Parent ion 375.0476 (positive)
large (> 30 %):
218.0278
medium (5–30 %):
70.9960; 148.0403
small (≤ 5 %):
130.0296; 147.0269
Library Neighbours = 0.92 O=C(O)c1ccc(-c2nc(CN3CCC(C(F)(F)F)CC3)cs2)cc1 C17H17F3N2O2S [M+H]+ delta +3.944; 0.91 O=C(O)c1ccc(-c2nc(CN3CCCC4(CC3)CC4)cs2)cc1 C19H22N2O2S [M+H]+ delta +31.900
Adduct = [M+H]+
Formula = C17H14N2O4S2
Groups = carboxylic acid, sulfone, benzene ring, pyridine, thiazole
Name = 3-(4-{[(5-methylpyridin-2-yl)sulfonyl]methyl}-1,3-thiazol-2-yl)benzoic acid
Smiles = Cc1ccc(S(=O)(=O)Cc2csc(-c3cccc(C(=O)O)c3)n2)nc1
Instrument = Bruker timsTOF Pro 2
Collision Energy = 40 eV
Ccs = 178.7
